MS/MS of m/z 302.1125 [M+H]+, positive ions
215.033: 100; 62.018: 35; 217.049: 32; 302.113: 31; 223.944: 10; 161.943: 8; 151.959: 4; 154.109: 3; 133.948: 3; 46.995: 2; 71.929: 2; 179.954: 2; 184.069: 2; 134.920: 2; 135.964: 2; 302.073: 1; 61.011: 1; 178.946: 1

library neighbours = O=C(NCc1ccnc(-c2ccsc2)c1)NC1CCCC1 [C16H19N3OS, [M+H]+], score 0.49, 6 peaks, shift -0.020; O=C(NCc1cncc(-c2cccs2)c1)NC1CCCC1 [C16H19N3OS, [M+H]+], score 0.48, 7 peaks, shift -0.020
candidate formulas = C10H16ClN7O2 (-0.6 ppm), C10H15F4N3O3 (+0.9 ppm), C16H16FN3S (+1.1 ppm), C12H19ClF3NO2 (-1.4 ppm), C15H15N3O4 (-3.4 ppm); 18 CHNOPSFCl formulas within 5 ppm
formula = C16H16FN3S
precursor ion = C16H17FN3S+
rdbe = 10
smiles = Fc1ccc(Sc2ccccc2CNC2=NCCN2)cc1
instrument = Orbitrap ID-X
collision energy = NCE 30
